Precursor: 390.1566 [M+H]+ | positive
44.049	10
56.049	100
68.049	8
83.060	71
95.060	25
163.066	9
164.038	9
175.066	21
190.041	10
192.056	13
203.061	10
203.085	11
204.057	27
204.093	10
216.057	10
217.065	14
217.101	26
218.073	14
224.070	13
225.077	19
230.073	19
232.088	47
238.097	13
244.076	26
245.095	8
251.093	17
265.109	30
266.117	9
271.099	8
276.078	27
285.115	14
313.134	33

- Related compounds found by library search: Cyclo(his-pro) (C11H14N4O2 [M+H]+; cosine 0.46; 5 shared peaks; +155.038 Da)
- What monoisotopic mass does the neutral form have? 389.1499
- Possible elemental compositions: C20H27Cl2F2N (+1.2 ppm), C18H20FN5O4 (-1.6 ppm), C12H28ClN5O5S (-1.7 ppm), C21H27NO2S2 (+2.6 ppm), C12H24N9O2PS (-4.6 ppm); 51 CHNOPSFCl formulas within 5 ppm
- What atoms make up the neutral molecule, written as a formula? C18H20FN5O4
- What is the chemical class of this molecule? Naphthyridines
- Can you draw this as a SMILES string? OC(=O)c1cn(C2CC2)c2nc(N3CC(=NOC)C(CN)C3)c(F)cc2c1=O
- Give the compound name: Gemifloxacin
- Instrument: Orbitrap ID-X
- CE: NCE 60
